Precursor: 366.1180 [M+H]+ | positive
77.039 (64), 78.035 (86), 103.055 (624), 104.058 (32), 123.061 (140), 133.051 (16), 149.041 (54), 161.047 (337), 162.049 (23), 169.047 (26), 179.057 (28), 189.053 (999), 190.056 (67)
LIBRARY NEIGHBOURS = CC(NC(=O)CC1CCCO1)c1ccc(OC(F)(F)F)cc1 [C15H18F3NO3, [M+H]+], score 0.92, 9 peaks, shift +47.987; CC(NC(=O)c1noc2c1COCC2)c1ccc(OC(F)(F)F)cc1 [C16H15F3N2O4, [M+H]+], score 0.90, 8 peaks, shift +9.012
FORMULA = C16H14F3N5O2
SMILES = Cn1nnc2c(C(=O)NCCc3ccc(OC(F)(F)F)cc3)ccnc21
INSTRUMENT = Bruker timsTOF Pro 2
COLLISION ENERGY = 40 eV
CCS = 172.8
